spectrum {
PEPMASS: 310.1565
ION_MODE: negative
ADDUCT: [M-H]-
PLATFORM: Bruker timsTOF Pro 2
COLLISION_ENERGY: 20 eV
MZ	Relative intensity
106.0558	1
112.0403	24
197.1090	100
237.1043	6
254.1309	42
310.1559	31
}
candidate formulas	C18H21N3O2 (+1.3 ppm), C12H27Cl2N5 (-1.8 ppm), C8H22FN9OS (-4.6 ppm), C10H26ClN7S (-6.8 ppm); 26 CHNOPSFCl formulas within 10 ppm
formula	C18H21N3O2
smiles	CCC(=O)NCC(=O)Nc1cc(CCc2ccccc2)ccn1
